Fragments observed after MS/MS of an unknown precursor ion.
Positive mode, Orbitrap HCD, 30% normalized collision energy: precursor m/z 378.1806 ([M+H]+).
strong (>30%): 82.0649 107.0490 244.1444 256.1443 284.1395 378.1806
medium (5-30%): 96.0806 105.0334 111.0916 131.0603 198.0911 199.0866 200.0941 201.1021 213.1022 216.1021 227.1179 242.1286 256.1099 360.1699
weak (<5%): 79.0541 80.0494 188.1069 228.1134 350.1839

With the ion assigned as [M+H]+, the free molecule has mass 378.1806 - 1.0073 = 377.1733.
We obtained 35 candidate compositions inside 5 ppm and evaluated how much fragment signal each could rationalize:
C17H24ClN7O +0.6 ppm, 99%
C16H24N7O2P +1.1 ppm, 99%
C22H23N3O3 -1.6 ppm, 99%
C15H20FN9O2 +2.5 ppm, 99%
C15H23N9OS -3.5 ppm, 99%
Result: C22H23N3O3 (-1.6 ppm, RDBE 13). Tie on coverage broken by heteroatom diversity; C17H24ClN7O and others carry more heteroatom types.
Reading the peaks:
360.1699 C22H22N3O2+, loss of water (H2O)
284.1395 C16H18N3O2+, loss of C6H6O
256.1443 C15H18N3O+, loss of C7H6O2
244.1444 C14H18N3O+, loss of C8H6O2
242.1286 C14H16N3O+, loss of C8H8O2
213.1022 C13H13N2O+, loss of C9H11NO2
131.0603 C8H7N2+, loss of C14H17NO3
107.0490 C7H7O+, loss of C15H17N3O2
82.0649 C5H8N+, loss of C17H16N2O3
Suggested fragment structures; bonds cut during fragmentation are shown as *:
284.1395 *CC(=O)N1CCC(Cc2nnc(-c3ccccc3)o2)CC1
244.1444 *N1CCC(Cc2nnc(-c3ccccc3)o2)CC1
242.1286 *N1CCC(Cc2nnc(-c3ccccc3)o2)CC1
107.0490 *COc1ccccc1
Which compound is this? 2-PHENOXY-1-{4-[(5-PHENYL-1,3,4-OXADIAZOL-2-YL)METHYL]PIPERIDIN-1-YL}ETHAN-1-ONE, C22H23N3O3, SMILES O=C(COc1ccccc1)N1CCC(Cc2nnc(-c3ccccc3)o2)CC1.
